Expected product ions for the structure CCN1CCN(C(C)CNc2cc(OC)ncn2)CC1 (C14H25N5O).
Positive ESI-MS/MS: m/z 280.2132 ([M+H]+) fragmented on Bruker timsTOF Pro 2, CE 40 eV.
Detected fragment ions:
166.0982:100[C8H12N3O+] 125.0716:49 108.0452:9 84.0815:5[C5H10N+] 98.0970:4[C6H12N+] 155.1548:3[C9H19N2+] 97.0761:3[C5H9N2+]
CCS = 165.6
